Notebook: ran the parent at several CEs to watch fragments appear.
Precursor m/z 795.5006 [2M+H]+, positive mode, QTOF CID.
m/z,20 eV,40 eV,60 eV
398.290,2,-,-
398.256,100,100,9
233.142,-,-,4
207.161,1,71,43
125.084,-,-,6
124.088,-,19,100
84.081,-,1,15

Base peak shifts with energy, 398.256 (C22H32N5O2+) first, then 124.088 (C6H10N3+) at the top of the ramp.
Which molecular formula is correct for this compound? C22H31N5O2. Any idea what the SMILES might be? CCOc1ccccc1CCNC(=O)N1CCCCC1c1nnc2n1CCCC2.
